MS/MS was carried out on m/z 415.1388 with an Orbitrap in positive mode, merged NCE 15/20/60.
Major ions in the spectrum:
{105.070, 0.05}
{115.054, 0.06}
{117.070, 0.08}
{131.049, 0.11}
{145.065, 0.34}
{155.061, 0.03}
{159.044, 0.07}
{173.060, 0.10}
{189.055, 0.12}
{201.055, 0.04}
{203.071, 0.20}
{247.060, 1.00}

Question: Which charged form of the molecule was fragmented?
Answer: [M+H]+
Question: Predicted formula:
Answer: C22H22O8
Question: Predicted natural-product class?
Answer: Shikimates and Phenylpropanoids; Lignans
Question: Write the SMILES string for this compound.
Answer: COc1cc(C2c3cc4c(c(O)c3CC3COC(=O)C32)OCO4)cc(OC)c1OC
Question: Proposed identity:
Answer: beta-Peltatin
Question: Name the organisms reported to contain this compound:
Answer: Podophyllum peltatum, Sinopodophyllum hexandrum, Linum flavum and 29 more
